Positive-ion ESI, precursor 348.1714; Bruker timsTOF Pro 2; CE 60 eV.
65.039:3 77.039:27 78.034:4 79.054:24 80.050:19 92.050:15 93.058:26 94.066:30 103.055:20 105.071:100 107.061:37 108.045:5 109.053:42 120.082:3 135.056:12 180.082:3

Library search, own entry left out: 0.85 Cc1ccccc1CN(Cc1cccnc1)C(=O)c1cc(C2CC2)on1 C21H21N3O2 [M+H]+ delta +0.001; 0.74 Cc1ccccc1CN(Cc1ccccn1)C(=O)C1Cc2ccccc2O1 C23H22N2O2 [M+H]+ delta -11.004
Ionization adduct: [M+H]+
Candidate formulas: C10H26FN5O5S (+0.7 ppm), C18H22FN3O3 (-1.1 ppm), C21H21N3O2 (+2.2 ppm), C14H18FN9O (+6.6 ppm); 52 CHNOPSFCl formulas within 10 ppm
Candidate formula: C21H21N3O2
Which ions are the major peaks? 109.053 C6H7NO+; 107.061 C6H7N2+; 105.071 C8H9+; 103.055 C8H7+; 94.066 C6H8N+; 93.058 C6H7N+; 79.054 C6H7+; 77.039 C6H5+
Are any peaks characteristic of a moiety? 77.039 = phenyl
Compound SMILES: Cc1ccccc1CN(Cc1cccnc1)C(=O)c1ccn(C)c(=O)c1
